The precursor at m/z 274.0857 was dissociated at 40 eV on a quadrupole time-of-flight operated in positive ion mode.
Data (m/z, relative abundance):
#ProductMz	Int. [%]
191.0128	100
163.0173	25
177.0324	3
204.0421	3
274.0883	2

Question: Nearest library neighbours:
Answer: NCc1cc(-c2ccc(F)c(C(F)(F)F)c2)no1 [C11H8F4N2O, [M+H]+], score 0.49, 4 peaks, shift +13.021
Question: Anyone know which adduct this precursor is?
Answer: [M+H-NH3]+
Question: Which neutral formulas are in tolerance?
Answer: C10H15F5N2O2 (-1.4 ppm), C13H14F4N2O (+2.6 ppm), C7H16F2N4O6 (+4.1 ppm), C8H17F3N4O2S (+8.8 ppm); 39 CHNOPSFCl formulas within 10 ppm
Question: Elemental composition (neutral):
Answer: C13H14F4N2O
Question: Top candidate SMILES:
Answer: NCC1CCCN1C(=O)c1cccc(C(F)(F)F)c1F
